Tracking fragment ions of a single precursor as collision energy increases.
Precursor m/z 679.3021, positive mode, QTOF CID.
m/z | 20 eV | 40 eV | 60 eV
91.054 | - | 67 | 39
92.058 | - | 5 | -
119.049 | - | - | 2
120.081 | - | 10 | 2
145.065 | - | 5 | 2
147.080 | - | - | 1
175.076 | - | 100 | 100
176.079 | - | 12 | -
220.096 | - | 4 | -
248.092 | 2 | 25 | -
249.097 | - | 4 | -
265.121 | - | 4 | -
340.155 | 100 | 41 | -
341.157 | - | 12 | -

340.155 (C20H22NO4+) rules the low-energy spectrum, and 175.076 (C11H11O2+) rules the high-energy one.
{"adduct": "[2M+H]+", "fragments": "340.155 C20H22NO4+, 248.092 C13H14NO4+, 175.076 C11H11O2+, 120.081 C8H10N+, 91.054 C7H7+", "formula": "C20H21NO4", "smiles": "O=C(O)CN(Cc1ccccc1)C(=O)c1cccc(C2CCOC2)c1"}
